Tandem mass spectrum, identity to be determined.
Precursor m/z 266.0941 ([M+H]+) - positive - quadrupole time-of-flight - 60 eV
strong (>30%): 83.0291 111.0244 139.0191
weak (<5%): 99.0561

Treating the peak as [M+H]+ leaves a neutral of 266.0941 - 1.0073 = 265.0868 Da.
24 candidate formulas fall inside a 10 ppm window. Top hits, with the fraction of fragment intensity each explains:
C12H12FN3O3 +2.1 ppm, 100%
C9H13F2N3O4 -2.2 ppm, 78%
C7H13ClFN7O +5.3 ppm, 100%
C12H15ClF3N +8.7 ppm, 98%
C7H15N5O4S +8.9 ppm, 100%
No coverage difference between C12H12FN3O3 and C7H15N5O4S was observed; formula = C12H12FN3O3 (+2.1 ppm, RDBE 8).
Working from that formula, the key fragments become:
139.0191 C7H4FO2+, loss of C5H9N3O
111.0244 C6H4FO+, loss of C6H9N3O2
99.0561 C4H7N2O+, loss of C8H6FNO2
83.0291 C5H4F+, loss of C7H9N3O3
Fragment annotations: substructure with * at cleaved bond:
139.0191 *C(=O)c1cc(F)ccc1O
111.0244 *c1cc(F)ccc1O
99.0561 *Cc1nc(C)no1
With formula C12H12FN3O3, the structure that explains the spectrum is c1(O)ccc(F)cc1C(=O)NCCc1nc(C)no1.
